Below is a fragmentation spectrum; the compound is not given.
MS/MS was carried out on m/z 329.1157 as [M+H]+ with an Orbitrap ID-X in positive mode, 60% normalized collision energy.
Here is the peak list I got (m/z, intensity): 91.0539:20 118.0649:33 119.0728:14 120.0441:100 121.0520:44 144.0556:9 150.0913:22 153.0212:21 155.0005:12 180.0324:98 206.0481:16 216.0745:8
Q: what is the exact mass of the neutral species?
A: 328.1091
Q: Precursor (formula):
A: C17H18ClN4O+
Q: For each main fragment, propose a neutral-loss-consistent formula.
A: 206.0481 C10H9ClN3+; 180.0324 C8H7ClN3+; 153.0212 C7H6ClN2+; 150.0913 C9H12NO+; 120.0441 C7H6NO+; 119.0728 C8H9N+; 118.0649 C8H8N+; 91.0539 C7H7+
Q: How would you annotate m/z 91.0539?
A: C7H7+
Q: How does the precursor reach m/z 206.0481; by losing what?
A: C7H9NO
Q: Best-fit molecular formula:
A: C17H17ClN4O
Q: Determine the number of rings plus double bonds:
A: 11
Q: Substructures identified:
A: methoxy; aniline nitrogen; nitrile; benzene ring; pyridine; piperazine; aryl chloride
Q: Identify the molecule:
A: 5-chloro-6-[4-(2-methoxyphenyl)piperazin-1-yl]pyridine-3-carbonitrile
Q: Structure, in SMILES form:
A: c1(OC)ccccc1N1CCN(c2ncc(C#N)cc2Cl)CC1
